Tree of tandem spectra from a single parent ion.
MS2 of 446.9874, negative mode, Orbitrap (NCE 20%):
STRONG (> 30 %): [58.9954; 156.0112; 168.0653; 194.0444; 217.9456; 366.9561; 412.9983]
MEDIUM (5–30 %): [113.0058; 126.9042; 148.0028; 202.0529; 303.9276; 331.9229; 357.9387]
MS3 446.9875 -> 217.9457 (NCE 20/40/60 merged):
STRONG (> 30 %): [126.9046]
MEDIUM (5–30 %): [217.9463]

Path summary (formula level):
C15H16IN2O4S- -(C9H11NO4S)-> C6H5IN-
{"adduct": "[M-H]-", "formula": "C15H17IN2O4S", "smiles": "O=C1C(SCC(N)C(=O)OCC)CC(=O)N1c1ccc(I)cc1"}
